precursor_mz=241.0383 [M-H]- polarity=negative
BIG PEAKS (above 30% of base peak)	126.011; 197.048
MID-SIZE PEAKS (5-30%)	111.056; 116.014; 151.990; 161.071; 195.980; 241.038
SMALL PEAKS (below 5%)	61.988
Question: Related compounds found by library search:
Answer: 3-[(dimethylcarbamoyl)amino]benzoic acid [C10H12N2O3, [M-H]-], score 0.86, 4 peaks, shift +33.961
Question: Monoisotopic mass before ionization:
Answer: 242.0458
Question: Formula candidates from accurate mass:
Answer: C10H11ClN2O3 (-1.0 ppm), C7H14O7S (-1.8 ppm), C5H12Cl2N6O (+2.5 ppm), C8H15FO3S2 (+3.8 ppm), C11H6F4N2 (-4.7 ppm); 11 CHNOPSFCl formulas within 5 ppm
Question: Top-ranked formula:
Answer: C10H11ClN2O3
Question: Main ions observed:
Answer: 197.048 C9H10ClN2O-; 195.980 C8H3ClNO3-; 126.011 C6H5ClN-
Question: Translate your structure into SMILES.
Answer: CN(C)C(=O)Nc1ccc(Cl)c(C(=O)O)c1
Question: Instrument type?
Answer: Orbitrap ID-X
Question: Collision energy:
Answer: stepped or merged NCE 15/20/60
